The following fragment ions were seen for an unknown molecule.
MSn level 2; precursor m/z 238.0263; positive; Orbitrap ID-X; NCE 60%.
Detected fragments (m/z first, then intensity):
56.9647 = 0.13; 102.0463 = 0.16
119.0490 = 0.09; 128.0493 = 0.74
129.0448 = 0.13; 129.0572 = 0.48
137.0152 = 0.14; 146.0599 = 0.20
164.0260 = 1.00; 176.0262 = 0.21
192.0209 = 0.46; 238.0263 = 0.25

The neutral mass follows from [M+H]+ as 238.0263 - 1.0073 = 237.0190 Da.
Taking C11H8ClNO3 from the 11 candidates at 5 ppm (-1.0 ppm error, RDBE 8).
Here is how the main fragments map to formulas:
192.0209 C10H7ClNO+, loss of formic acid (or H2O + CO) (CH2O2)
176.0262 C10H7ClN+, loss of CH2O3
164.0260 C9H7ClN+, loss of C2H2O3
146.0599 C9H8NO+, loss of C2HClO2
129.0572 C9H7N+, loss of C2H2ClO3
128.0493 C9H6N+, loss of C2H3ClO3
It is 6-chloro-1-methyl-4-oxo-1,4-dihydroquinoline-3-carboxylic acid, C11H8ClNO3; SMILES string Cn1cc(C(=O)O)c(=O)c2cc(Cl)ccc21.
